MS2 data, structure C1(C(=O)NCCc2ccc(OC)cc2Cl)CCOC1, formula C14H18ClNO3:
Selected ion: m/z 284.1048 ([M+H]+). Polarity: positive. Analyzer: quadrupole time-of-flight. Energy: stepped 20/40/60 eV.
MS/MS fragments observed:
103.0545:20[C8H7+] 133.0652:15[C9H9O+] 134.0730:25 169.0422:100[C9H10ClO+] 186.0688:33[C9H13ClNO+] 284.1055:25[C14H19ClNO3+]
CCS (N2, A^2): 160.8
